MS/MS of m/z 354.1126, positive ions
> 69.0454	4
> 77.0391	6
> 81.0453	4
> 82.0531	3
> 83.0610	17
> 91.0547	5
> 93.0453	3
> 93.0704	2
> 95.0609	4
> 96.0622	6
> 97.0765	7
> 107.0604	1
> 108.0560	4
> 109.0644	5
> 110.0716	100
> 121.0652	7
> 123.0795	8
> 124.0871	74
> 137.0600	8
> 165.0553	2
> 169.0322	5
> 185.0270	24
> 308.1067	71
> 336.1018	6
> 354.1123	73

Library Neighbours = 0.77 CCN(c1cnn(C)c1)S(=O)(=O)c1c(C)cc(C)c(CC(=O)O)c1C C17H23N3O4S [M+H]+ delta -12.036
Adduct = [M+H]+
Formula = C15H19N3O5S
Name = 2-{5-[ethyl(1-methyl-1H-pyrazol-4-yl)sulfamoyl]-2-methoxyphenyl}acetic acid
Smiles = CCN(c1cnn(C)c1)S(=O)(=O)c1ccc(OC)c(CC(=O)O)c1
Instrument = Bruker timsTOF Pro 2
Collision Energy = 20/40/60 eV combined
Ccs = 175.7
